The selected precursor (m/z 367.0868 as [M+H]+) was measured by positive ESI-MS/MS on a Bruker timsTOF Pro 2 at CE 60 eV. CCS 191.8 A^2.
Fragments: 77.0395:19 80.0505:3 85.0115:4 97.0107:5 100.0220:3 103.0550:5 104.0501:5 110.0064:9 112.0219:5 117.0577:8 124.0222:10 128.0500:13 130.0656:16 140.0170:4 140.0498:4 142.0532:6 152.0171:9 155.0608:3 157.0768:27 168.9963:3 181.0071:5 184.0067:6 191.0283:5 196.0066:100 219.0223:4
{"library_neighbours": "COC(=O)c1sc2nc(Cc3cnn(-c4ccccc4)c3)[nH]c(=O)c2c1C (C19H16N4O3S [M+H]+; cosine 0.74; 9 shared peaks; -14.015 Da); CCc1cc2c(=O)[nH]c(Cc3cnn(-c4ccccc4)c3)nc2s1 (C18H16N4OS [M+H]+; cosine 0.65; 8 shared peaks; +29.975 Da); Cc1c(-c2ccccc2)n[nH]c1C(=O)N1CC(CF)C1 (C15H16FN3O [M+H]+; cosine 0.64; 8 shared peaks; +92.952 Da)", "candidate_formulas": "C18H14N4O3S (+2.4 ppm), C14H19FO8S (+2.9 ppm), C8H15ClF4N8S (+8.2 ppm); 152 CHNOPSFCl formulas within 10 ppm", "formula": "C18H14N4O3S", "precursor_ion": "C18H15N4O3S+", "fragments": "157.0768 C10H9N2+; 128.0500 C9H6N+; 77.0395 C6H5+", "smiles": "Cc1c(C(=O)O)sc2nc(Cc3cnn(-c4ccccc4)c3)[nH]c(=O)c12"}
